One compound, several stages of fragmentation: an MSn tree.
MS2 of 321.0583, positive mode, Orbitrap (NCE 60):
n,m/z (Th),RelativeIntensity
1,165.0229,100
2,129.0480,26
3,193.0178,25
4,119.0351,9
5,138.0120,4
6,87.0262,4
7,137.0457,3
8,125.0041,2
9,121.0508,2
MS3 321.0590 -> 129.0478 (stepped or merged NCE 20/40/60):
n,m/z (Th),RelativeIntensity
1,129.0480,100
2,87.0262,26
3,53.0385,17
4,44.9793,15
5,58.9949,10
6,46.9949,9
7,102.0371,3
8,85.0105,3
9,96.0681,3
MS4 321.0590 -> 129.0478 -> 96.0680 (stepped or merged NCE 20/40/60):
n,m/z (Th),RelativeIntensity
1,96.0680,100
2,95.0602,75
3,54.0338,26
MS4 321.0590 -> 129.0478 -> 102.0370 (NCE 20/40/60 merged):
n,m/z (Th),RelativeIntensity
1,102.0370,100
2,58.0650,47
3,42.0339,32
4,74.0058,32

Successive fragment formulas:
C12H13N6OS2+ -(C7H4N4OS)-> C5H9N2S+ -(HS)-> C5H8N2+
C12H13N6OS2+ -(C7H4N4OS)-> C5H9N2S+ -(CHN)-> C4H8NS+
Which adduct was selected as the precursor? [M+H]+. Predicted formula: C12H12N6OS2. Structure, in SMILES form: Cc1nc(NC(=O)CSc2ncnc3nc[nH]c23)sc1C.
